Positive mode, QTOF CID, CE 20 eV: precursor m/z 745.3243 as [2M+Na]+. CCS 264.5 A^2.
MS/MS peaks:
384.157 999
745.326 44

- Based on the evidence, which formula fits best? C23H23NO3
